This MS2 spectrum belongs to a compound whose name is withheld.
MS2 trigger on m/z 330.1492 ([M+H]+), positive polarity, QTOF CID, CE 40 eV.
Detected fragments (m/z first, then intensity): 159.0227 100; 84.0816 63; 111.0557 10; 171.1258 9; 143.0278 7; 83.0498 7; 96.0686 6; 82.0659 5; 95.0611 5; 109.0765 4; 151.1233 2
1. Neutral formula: C14H23N3O4S
2. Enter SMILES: Cc1c(S(=O)(=O)N2CC(C)(C)OC3(CCOC3)C2)cnn1C
3. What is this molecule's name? 9-[(1,5-dimethyl-1H-pyrazol-4-yl)sulfonyl]-7,7-dimethyl-2,6-dioxa-9-azaspiro[4.5]decane
